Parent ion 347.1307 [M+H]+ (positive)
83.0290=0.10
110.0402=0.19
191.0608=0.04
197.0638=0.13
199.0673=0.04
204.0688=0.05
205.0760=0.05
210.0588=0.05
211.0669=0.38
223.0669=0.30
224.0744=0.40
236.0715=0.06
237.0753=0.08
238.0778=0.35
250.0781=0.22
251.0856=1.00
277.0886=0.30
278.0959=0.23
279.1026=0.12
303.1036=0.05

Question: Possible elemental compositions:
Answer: C20H15FN4O (+1.3 ppm), C12H19FN6O3S (+3.1 ppm), C13H28FO3PS2 (+9.5 ppm); 82 CHNOPSFCl formulas within 10 ppm
Question: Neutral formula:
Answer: C20H15FN4O
Question: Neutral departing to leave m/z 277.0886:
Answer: C4H6O
Question: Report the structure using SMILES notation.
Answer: Fc1cccc2c1nc(-c1ccc(Oc3cnccn3)cc1)n2C1CC1
Question: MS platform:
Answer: Bruker timsTOF Pro 2
Question: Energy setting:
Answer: 60 eV
Question: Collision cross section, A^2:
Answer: 183.4
